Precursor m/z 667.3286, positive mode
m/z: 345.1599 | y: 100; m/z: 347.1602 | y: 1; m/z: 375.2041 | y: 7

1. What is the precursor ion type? [2M+Na]+
2. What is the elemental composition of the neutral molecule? C17H23FN2O3
3. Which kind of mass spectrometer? Bruker timsTOF Pro 2
4. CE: stepped 20/40/60 eV
5. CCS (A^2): 252.9
